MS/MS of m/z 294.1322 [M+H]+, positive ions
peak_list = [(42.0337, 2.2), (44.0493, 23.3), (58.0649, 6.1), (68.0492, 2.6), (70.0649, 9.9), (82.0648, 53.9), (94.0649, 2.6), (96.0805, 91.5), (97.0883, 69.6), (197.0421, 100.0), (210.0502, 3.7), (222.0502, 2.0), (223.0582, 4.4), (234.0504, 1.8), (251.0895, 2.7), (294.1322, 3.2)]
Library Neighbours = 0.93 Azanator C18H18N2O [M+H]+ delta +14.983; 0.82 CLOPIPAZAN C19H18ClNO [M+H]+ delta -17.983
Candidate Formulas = C10H19F4NO4 (-0.3 ppm), C9H20N5O4P (-1.3 ppm), C19H19NS (+3.8 ppm), C13H21F2NO2S (-4.0 ppm), C15H19NO5 (-4.8 ppm); 13 CHNOPSFCl formulas within 5 ppm
Formula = C19H19NS
Fragments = 197.0421 C13H9S+; 97.0883 C6H11N+; 96.0805 C6H10N+; 82.0648 C5H8N+; 44.0493 C2H6N+
Class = Organoheterocyclic compounds > Benzothiopyrans > 1-benzothiopyrans
Smiles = CN1CCC(=C2c3ccccc3Sc3ccccc32)CC1
Name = pimethixene
Instrument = Orbitrap ID-X
Collision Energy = NCE 45
